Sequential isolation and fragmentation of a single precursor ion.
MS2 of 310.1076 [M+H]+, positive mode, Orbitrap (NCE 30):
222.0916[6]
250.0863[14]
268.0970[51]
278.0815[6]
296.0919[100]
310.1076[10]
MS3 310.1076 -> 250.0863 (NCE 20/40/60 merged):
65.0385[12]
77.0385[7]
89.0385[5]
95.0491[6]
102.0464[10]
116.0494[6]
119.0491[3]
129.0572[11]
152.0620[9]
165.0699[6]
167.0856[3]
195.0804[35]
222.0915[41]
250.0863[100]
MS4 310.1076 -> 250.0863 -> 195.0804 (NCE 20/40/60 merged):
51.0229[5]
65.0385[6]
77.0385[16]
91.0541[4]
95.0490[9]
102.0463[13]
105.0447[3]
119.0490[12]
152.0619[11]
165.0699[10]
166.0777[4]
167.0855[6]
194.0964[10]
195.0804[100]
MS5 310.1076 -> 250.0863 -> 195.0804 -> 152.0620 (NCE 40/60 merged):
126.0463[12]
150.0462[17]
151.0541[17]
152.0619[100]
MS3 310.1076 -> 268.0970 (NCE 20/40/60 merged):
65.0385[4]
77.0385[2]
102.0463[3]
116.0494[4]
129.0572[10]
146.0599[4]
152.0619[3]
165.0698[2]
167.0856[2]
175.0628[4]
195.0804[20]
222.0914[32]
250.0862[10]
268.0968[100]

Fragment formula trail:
C18H16NO4+ -(C2H4O2)-> C16H12NO2+ -(C2HNO)-> C14H11O+ -(C2H3O)-> C12H8+
C18H16NO4+ -(C2H2O)-> C16H14NO3+
Q: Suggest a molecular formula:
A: C18H15NO4
Q: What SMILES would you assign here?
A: COC(=O)c1nc(C)c2cc(Oc3ccccc3)ccc2c1O
